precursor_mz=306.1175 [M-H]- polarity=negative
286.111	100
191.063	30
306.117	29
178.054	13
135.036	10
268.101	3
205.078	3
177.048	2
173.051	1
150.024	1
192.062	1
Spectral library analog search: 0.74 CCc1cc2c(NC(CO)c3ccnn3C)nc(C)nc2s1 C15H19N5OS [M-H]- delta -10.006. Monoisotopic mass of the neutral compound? 307.1245. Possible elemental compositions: C14H15F2N5O (+1.0 ppm), C7H20F2N5O4P (+8.7 ppm), C13H23Cl2N3O (+9.6 ppm); 32 CHNOPSFCl formulas within 10 ppm. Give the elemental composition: C14H15F2N5O. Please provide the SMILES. N1C(=O)CCN(Cc2ncnn2CCF)c2ccc(F)cc21. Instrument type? Bruker timsTOF Pro 2. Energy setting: 20 eV. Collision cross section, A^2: 162.9.
